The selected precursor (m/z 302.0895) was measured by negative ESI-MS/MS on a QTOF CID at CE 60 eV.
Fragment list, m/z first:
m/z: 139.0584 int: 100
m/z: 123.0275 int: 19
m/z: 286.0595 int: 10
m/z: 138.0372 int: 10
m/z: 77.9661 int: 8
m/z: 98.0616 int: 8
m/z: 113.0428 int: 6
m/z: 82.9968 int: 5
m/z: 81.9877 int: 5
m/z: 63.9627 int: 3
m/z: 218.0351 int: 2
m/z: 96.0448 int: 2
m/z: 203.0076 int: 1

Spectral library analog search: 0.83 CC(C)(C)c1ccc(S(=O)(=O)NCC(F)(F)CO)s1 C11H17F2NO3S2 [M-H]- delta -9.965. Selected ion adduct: [M-H]-. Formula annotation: C13H21NO3S2. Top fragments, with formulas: 286.0595 C12H16NO3S2-, 139.0584 C8H11S-, 123.0275 C7H7S-, 98.0616 C5H8NO-, 82.9968 C4H3S-, 81.9877 C4H2S-, 77.9661 NO2S-, 63.9627 O2S-. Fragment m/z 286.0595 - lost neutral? CH4. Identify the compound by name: 5-tert-butyl-N-[(3R)-oxan-3-yl]thiophene-2-sulfonamide. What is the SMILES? CC(C)(C)c1ccc(S(=O)(=O)NC2CCCOC2)s1.
